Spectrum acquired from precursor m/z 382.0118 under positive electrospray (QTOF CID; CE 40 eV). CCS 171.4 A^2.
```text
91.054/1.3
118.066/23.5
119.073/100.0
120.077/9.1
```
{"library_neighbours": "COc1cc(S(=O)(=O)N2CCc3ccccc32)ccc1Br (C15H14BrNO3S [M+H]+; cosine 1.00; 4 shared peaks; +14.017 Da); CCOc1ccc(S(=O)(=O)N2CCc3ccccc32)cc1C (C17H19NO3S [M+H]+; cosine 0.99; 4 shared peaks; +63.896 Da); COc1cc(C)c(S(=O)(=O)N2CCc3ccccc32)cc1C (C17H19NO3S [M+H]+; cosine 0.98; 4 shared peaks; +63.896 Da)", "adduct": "[M+H]+", "formula": "C16H16BrNO3S", "fragments": "119.073 C8H9N+, 118.066 C8H8N+", "smiles": "CCOc1ccc(Br)cc1S(=O)(=O)N1CCc2ccccc21", "name": "1-(5-bromo-2-ethoxybenzenesulfonyl)-2,3-dihydro-1H-indole"}
